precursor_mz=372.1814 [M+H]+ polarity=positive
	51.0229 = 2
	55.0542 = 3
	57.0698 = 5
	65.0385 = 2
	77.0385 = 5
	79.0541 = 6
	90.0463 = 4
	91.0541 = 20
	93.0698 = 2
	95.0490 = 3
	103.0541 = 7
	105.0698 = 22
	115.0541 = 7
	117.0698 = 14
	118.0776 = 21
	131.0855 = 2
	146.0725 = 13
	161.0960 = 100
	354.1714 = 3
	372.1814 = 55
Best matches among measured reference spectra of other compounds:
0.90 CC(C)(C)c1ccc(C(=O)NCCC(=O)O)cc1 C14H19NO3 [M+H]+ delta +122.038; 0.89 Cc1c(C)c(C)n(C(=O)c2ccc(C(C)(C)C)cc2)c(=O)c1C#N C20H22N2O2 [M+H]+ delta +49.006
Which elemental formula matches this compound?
C22H21N5O
Q: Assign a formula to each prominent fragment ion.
161.0960 C11H13O+; 118.0776 C9H10+; 117.0698 C9H9+
Class-specific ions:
77.0385 = phenyl; 57.0698 = butyl cation
Write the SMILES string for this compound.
CC(C)(C)c1ccc(C(=O)Nc2cccc(-c3ccc4nncn4n3)c2)cc1
Instrument:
Orbitrap ID-X, MSn scans merged into one pseudo-MS2
CE:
merged NCE 20/40/60
